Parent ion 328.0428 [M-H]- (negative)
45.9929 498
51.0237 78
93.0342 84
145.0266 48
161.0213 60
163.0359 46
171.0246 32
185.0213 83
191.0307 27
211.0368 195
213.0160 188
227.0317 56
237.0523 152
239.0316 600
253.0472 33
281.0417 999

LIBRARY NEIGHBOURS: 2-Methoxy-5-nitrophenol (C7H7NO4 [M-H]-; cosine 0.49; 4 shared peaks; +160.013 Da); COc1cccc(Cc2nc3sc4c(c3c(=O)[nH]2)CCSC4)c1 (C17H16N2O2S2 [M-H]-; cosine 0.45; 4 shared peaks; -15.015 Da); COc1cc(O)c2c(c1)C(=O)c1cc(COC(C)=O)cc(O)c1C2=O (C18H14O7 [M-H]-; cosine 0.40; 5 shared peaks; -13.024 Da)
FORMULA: C14H10F3NO5
FRAGMENTS: 281.0417 C14H8F3O3-; 253.0472 C13H8F3O2-; 239.0316 C12H6F3O2-; 237.0523 C13H8F3O-; 145.0266 C7H4F3-; 93.0342 C6H5O-; 51.0237 C4H3-; 45.9929 NO2-
CLASS: Organic oxygen compounds > Organooxygen compounds > Carbonyl compounds
GROUPS: ketone, nitro, benzene ring, trifluoromethyl
SMILES: O=C1CCCC(=O)C1C(=O)c1ccc(C(F)(F)F)cc1[N+](=O)[O-]
NAME: Nitisinone
INSTRUMENT: Orbitrap ID-X, MSn scans merged into one pseudo-MS2
COLLISION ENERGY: NCE 15/20/40/60 merged
